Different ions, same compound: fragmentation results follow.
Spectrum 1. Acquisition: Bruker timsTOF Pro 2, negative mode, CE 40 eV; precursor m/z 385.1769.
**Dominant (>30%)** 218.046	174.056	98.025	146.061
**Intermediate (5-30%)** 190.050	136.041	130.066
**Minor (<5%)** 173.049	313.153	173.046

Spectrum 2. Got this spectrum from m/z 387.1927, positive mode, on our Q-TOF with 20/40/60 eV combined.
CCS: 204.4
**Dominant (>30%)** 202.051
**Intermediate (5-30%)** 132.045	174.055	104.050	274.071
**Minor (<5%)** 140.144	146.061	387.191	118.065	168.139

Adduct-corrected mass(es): 386.1842 from 385.1769 as [M-H]-, 386.1854 from 387.1927 as [M+H]+.
{"formula": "C21H26N2O5", "fragments": "from the [M-H]- precursor, 218.046 C11H8NO4-; 190.050 C10H8NO3-; 174.056 C10H8NO2-; 146.061 C9H8NO-; 98.025 C4H4NO2-", "smiles": "C1CCCC(CNC(=O)C(C)OC(=O)c2cccc(N3C(=O)CCC3=O)c2)C1", "name": "1-[(cyclohexylmethyl)carbamoyl]ethyl 3-(2,5-dioxopyrrolidin-1-yl)benzoate"}
